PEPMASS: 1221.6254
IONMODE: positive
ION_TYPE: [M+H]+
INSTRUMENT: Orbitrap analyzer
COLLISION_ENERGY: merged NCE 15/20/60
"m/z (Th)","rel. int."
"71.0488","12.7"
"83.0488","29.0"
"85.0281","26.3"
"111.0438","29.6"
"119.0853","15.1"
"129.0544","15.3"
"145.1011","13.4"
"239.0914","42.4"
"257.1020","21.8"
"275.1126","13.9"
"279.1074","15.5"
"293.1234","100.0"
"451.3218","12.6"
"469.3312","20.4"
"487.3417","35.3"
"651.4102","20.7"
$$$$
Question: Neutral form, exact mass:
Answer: 1220.6190
Question: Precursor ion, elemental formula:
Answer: C59H97O26+
Question: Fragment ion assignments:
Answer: 293.1234 C12H21O8+, 239.0914 C12H15O5+, 111.0438 C6H7O2+, 85.0281 C4H5O2+, 83.0488 C5H7O+
Question: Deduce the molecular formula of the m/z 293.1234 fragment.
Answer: C12H21O8+
Question: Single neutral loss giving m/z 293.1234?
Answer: C47H76O18
Question: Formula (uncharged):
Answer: C59H96O26
Question: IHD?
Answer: 12
Question: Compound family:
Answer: Terpene glycosides
Question: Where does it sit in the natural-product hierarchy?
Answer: Terpenoids; Triterpenoids; Oleanane triterpenoids
Question: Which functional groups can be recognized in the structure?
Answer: ester, alcohol, glycoside
Question: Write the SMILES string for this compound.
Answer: CC1OC(OC2C(O)COC(OC3C(C)OC(OC4C(OC(=O)C56CCC(C)(C)CC5C5=CCC7C8(C)CC(O)C(OC9OC(C)C(O)C(O)C9O)C(C)(CO)C8CCC7(C)C5(C)CC6O)OC(C)C(O)C4O)C(O)C3O)C2O)C(O)C(O)C1O
Question: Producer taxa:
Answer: Bellis perennis, Aster bellidiastrum
